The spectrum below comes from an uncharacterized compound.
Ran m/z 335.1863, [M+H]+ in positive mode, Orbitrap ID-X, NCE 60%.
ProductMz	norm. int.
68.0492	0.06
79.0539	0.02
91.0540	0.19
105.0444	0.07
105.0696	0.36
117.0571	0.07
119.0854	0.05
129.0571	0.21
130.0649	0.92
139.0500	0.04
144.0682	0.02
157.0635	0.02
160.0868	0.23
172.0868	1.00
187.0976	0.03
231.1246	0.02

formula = C20H22N4O
smiles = CCC(C(=O)NCc1cc(-c2ccccn2)nn1C)c1ccccc1
